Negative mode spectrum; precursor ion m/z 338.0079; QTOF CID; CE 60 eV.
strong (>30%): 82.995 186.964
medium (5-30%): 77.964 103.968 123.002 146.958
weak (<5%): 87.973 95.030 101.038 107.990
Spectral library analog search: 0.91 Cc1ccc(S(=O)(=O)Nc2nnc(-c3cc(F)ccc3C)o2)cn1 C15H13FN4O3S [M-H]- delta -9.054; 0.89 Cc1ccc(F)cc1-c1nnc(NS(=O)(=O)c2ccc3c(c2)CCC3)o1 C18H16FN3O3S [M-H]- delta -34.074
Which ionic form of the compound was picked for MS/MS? [M-H]-
Neutral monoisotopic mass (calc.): 339.0148
Which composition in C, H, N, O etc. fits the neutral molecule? C13H10FN3O3S2
Q: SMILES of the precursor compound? Cc1ccc(F)cc1-c1nnc(NS(=O)(=O)c2ccsc2)o1
What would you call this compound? N-[5-(5-fluoro-2-methylphenyl)-1,3,4-oxadiazol-2-yl]thiophene-3-sulfonamide
